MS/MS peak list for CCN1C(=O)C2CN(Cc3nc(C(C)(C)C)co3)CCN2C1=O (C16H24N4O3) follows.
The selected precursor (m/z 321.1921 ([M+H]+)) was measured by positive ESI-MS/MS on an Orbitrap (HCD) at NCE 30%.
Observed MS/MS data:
54.0338 (4, C3H4N+), 110.0964 (18, C7H12N+), 126.0912 (25, C7H12NO+), 138.0913 (40, C8H12NO+), 167.0816 (11, C8H11N2O2+), 196.1080 (100, C9H14N3O2+), 321.1922 (9, C16H25N4O3+)
